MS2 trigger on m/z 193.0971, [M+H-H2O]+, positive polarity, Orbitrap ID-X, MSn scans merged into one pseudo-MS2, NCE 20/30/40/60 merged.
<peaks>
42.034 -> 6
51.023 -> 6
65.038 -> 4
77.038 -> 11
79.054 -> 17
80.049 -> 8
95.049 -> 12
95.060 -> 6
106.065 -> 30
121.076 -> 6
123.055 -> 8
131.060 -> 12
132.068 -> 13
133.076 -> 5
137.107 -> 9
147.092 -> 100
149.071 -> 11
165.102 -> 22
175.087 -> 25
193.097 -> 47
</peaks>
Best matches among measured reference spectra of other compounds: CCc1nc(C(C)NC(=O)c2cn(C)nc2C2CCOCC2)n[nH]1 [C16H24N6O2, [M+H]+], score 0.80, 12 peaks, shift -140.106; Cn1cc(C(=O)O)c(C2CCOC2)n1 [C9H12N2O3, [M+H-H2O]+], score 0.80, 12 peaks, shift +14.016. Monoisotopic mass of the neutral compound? 210.1004. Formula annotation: C10H14N2O3. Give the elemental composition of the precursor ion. C10H13N2O2+. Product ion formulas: 175.087 C10H11N2O+; 147.092 C9H11N2+; 106.065 C7H8N+. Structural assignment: Cn1cc(C(=O)O)c(C2CCOCC2)n1. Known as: 1-methyl-3-(oxan-4-yl)-1H-pyrazole-4-carboxylic acid.
